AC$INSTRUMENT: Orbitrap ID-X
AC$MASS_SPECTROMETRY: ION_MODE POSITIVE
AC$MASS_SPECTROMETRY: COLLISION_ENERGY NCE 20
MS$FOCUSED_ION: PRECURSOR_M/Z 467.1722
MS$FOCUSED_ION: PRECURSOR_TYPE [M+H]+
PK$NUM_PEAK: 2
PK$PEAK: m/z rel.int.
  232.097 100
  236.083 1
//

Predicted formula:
C24H23FN4O5
Major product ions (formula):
232.097 C13H14NO3+
Annotation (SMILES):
COc1cccc(-c2nc(COC(=O)c3nnn(-c4ccc(C)c(F)c4)c3C)c(C)o2)c1OC
